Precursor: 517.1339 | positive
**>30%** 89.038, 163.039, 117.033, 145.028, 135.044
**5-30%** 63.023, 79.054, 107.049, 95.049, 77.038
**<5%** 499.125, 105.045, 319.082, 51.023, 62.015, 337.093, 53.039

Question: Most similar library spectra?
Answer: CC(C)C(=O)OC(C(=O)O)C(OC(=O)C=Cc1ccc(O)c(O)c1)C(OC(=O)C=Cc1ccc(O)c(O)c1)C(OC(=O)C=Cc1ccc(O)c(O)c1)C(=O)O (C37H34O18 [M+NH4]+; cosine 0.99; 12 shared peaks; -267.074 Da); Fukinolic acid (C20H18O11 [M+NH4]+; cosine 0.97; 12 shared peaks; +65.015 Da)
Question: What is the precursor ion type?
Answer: [M+H]+
Question: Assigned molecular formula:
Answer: C25H24O12
Question: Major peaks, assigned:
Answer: 163.039 C9H7O3+, 117.033 C8H5O+, 89.038 C7H5+
Question: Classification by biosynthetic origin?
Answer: Shikimates and Phenylpropanoids > Phenylpropanoids (C6-C3) > Cinnamic acids and derivatives
Question: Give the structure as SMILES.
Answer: O=C(C=Cc1ccc(O)c(O)c1)OC1CC(O)(C(=O)O)CC(O)C1OC(=O)C=Cc1ccc(O)c(O)c1
Question: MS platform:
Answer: Orbitrap ID-X, MSn scans merged into one pseudo-MS2
Question: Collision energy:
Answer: stepped or merged NCE 15/20/40/60
